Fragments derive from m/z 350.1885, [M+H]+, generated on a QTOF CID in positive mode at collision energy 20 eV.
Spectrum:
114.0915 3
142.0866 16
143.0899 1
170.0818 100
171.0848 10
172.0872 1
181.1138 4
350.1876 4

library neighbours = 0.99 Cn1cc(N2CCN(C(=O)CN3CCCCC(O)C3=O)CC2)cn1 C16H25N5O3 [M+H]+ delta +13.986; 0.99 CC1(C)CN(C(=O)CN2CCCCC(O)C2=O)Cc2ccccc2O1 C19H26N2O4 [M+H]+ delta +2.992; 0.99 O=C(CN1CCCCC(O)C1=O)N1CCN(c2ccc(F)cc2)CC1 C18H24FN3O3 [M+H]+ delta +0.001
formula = C18H24FN3O3
smiles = O=C(CN1CCCCC(O)C1=O)N1CCN(c2ccccc2F)CC1
name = 1-{2-[4-(2-fluorophenyl)piperazin-1-yl]-2-oxoethyl}-3-hydroxyazepan-2-one
